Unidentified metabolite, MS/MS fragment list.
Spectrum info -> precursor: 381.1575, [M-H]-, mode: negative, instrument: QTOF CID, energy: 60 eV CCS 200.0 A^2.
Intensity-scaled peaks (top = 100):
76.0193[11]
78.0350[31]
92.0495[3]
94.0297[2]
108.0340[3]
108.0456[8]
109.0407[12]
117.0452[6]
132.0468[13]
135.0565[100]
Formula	C20H22N4O4
Smiles	N1(C(=O)c2cc(NC(=O)c3ccc(C(=O)NC)nc3)ccc2C)CCOCC1
Name	N2-methyl-N5-[4-methyl-3-(morpholine-4-carbonyl)phenyl]pyridine-2,5-dicarboxamide
